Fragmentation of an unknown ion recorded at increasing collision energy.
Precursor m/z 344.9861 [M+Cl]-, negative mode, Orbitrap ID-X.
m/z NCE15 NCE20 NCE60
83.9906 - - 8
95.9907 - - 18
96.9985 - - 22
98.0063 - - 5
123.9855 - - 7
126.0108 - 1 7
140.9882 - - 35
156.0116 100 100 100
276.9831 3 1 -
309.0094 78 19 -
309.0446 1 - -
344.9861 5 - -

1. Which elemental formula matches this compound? C13H11ClN2O3S
2. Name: methyl 3-{[(4-chloroanilino)carbonyl]amino}-2-thiophenecarboxylate
3. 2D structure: C(=O)(OC)c1sccc1NC(=O)Nc1ccc(Cl)cc1
